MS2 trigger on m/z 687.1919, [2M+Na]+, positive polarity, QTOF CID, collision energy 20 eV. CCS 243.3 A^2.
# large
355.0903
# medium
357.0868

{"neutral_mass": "332.1006", "formula": "C14H18F2N2O3S", "precursor_ion": "C28H36F4N4NaO6S2+"}
